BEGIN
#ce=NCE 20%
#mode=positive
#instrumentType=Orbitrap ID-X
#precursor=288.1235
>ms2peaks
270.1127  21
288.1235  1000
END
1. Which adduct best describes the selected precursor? [M+H]+
2. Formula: C16H17NO4
3. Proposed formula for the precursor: C16H18NO4+
4. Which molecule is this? Hippagine
5. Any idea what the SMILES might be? c1c2c(cc3c1OCO3)C1CN(C2)C2CC(O)C(O)C=C12
6. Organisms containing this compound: Pancratium maritimum, Pancratium canariense, Pancratium sickenbergeri, among others
